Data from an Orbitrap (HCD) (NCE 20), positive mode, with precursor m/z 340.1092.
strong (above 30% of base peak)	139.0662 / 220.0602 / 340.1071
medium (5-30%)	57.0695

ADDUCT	[M+H]+
CANDIDATE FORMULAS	C18H14FN3O3 (0.0 ppm), C19H18NO3P (-1.5 ppm), C10H18FN5O5S (+1.9 ppm), C14H18F4NO2P (+2.3 ppm); 37 CHNOPSFCl formulas within 5 ppm
FORMULA	C18H14FN3O3
FRAGMENTS	139.0662 C7H8FN2+
SMILES	Cn1c(=O)c(C(=O)NN=Cc2cccc(F)c2)c(O)c2ccccc21
